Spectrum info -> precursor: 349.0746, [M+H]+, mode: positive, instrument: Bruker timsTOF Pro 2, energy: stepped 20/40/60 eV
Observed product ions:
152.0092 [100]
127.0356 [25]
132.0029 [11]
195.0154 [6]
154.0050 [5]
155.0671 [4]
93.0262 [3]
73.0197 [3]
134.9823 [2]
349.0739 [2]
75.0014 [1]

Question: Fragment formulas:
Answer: 195.0154 C4H5F2N4OS+, 155.0671 C9H9F2+, 152.0092 C3H4F2N3S+, 132.0029 C3H3FN3S+, 127.0356 C7H5F2+
Question: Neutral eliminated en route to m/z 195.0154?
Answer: C9H8F2
Question: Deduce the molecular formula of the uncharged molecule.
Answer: C13H12F4N4OS
Question: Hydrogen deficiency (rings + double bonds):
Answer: 8
Question: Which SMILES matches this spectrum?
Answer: CCC(NC(=O)Nc1nnc(C(F)F)s1)c1cc(F)ccc1F
